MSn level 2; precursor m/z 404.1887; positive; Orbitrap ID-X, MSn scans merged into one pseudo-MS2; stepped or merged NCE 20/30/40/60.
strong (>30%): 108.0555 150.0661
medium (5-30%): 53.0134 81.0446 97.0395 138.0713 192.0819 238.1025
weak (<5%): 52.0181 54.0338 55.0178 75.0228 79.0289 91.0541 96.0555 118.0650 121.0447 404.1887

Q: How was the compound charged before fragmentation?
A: [M+H]+
Q: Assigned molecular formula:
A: C23H22FN5O
Q: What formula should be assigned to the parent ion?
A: C23H23FN5O+
Q: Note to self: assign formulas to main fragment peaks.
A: 150.0661 C7H8N3O+; 108.0555 C5H6N3+; 97.0395 C4H5N2O+
Q: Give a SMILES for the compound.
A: O=C(CCNc1ncccn1)NCC(c1ccc(F)cc1)c1c[nH]c2ccccc12
